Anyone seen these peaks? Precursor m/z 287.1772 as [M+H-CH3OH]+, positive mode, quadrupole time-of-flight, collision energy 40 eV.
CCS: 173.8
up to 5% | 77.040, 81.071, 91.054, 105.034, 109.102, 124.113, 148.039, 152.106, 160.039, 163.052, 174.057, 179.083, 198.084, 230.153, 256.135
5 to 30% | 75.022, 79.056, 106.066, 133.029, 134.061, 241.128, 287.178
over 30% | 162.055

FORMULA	C18H26N2O3
SMILES	CNC(=O)c1cccc(C(=O)NCC2(CCOC)CCCC2)c1
